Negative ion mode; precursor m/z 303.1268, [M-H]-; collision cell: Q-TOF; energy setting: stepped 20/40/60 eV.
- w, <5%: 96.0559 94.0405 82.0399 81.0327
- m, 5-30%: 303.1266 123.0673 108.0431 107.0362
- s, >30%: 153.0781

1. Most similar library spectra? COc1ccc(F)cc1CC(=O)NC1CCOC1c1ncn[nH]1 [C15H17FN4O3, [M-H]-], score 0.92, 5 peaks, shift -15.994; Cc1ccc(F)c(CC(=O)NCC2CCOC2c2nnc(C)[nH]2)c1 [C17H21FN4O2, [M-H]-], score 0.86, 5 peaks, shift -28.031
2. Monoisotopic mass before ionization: 304.1336
3. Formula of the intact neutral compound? C15H17FN4O2
4. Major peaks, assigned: 153.0781 C6H9N4O-; 123.0673 C5H7N4-; 107.0362 C4H3N4-; 94.0405 C4H4N3-; 82.0399 C3H4N3-
5. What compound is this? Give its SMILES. O=C(CCc1ccccc1F)N1CCOC(c2nc[nH]n2)C1
